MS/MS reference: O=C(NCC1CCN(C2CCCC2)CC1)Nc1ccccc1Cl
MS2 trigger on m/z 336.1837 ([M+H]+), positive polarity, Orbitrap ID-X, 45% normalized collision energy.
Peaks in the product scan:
+++ (30-100%)	98.096 141.102 166.159 209.165
++ (5-30%)	69.069 128.026 144.055 336.183
